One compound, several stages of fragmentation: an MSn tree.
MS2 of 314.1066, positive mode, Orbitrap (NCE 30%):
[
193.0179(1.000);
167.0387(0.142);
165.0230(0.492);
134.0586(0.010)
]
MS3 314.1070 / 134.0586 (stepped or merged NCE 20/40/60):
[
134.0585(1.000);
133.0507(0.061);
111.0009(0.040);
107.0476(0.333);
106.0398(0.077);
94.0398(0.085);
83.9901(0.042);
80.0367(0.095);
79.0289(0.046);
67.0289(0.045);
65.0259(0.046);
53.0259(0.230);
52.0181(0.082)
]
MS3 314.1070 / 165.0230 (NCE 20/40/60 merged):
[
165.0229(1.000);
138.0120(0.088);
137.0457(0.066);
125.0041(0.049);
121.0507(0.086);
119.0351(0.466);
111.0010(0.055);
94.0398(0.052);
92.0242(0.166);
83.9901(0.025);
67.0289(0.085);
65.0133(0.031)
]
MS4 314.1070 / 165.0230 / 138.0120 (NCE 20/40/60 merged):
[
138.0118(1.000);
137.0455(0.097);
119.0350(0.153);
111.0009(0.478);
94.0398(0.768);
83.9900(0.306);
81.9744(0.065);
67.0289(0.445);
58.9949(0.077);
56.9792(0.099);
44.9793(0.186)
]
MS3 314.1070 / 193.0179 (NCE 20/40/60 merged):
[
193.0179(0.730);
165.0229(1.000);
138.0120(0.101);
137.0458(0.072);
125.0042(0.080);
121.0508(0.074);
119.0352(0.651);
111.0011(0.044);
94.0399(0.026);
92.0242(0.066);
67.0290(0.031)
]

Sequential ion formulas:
C15H16N5OS+, minus C9H11NO gives C6H5N4S+, minus CHN gives C5H4N3S+
C15H16N5OS+, minus C8H11N gives C7H5N4OS+
1. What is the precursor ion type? [M+H]+
2. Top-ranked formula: C15H15N5OS
3. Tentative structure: Cc1cccc(C)c1NC(=O)CSc1ncnc2nc[nH]c12
